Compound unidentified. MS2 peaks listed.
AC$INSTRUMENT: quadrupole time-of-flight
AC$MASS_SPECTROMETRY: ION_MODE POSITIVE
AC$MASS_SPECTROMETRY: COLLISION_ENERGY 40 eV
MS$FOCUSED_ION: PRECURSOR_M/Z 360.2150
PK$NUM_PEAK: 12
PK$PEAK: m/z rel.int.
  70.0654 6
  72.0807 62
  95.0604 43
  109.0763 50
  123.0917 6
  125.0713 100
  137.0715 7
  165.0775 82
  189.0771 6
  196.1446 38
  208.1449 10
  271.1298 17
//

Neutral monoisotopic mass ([M+H]+): 360.2150 - 1.0073 = 359.2077 Da
formula_candidates=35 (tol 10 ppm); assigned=C17H25N7O2; error=+2.1 ppm; rdbe=9
Explaining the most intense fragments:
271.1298 C13H15N6O+, loss of C4H11NO
196.1446 C10H18N3O+, loss of C7H8N4O
165.0775 C7H9N4O+, loss of C10H17N3O
125.0713 C6H9N2O+, loss of C11H17N5O
109.0763 C6H9N2+, loss of C11H17N5O2
95.0604 C5H7N2+, loss of C12H19N5O2
72.0807 C4H10N+, loss of C13H16N6O2
Top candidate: 6-({[(2S,3S)-4-ethyl-3-(1-methyl-1H-pyrazol-4-yl)morpholin-2-yl]methyl}amino)-N-methylpyridazine-3-carboxamide, C17H25N7O2, SMILES CCN1CCOC(CNc2ccc(C(=O)NC)nn2)C1c1cnn(C)c1
